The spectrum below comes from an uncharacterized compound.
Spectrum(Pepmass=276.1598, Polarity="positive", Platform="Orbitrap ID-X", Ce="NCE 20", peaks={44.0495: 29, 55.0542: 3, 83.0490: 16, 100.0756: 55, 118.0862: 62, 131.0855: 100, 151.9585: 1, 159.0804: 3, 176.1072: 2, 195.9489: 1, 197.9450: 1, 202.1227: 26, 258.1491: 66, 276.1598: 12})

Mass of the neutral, [M+H]+ basis: 276.1598 - 1.0073 = 275.1525 Da
Candidates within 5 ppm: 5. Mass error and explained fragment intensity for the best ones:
C9H21N7OS -1.1 ppm, 46%
C16H21NO3 +1.4 ppm, 99%
C14H23F2NS +2.2 ppm, 9%
C13H22FNO4 -2.8 ppm, 63%
C11H22ClN5O +4.5 ppm, 53%
Most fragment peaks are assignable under C16H21NO3, so it is kept (+1.4 ppm, RDBE 7).
The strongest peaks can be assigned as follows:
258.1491 C16H20NO2+, loss of water (H2O)
131.0855 C10H11+, loss of C6H11NO3
118.0862 C5H12NO2+, loss of C11H10O
100.0756 C5H10NO+, loss of C11H12O2
44.0495 C2H6N+, loss of C14H16O3
Assign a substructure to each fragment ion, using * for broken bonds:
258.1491 *C(=O)C(C)C(C)NC(=O)C1CCc2ccccc2C1
131.0855 *C1CCc2ccccc2C1
118.0862 *NC(C)C(C)C(=O)O
All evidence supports C16H21NO3 with the connectivity CC(NC(=O)C1CCc2ccccc2C1)C(C)C(=O)O.
